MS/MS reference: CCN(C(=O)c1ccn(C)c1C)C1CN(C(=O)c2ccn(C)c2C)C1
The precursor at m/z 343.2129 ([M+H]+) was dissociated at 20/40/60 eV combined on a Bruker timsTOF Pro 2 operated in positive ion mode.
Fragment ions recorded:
94.0655: 3 "C6H8N+", 96.0812: 3 "C6H10N+", 121.0765: 10 "C7H9N2+", 122.0606: 100 "C7H8NO+", 149.1080: 2 "C9H13N2+", 223.1448: 7, 343.2137: 54 "C19H27N4O2+"
